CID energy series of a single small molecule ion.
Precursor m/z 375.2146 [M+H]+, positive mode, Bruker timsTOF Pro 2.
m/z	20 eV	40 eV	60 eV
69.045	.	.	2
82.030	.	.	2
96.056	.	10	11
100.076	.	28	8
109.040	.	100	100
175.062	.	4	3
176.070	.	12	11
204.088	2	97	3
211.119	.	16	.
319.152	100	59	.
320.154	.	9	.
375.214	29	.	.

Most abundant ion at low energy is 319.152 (C14H19N6O3+); at high energy it is 109.040 (C5H5N2O+).
{"fragments": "319.152 C14H19N6O3+; 211.119 C9H15N4O2+; 204.088 C9H10N5O+; 109.040 C5H5N2O+; 100.076 C5H10NO+; 96.056 C4H6N3+", "formula": "C18H26N6O3", "smiles": "CC(C)(C)n1cc(C(=O)Nc2cnn(CC(=O)N3CCOCC3)c2)c(C)n1"}
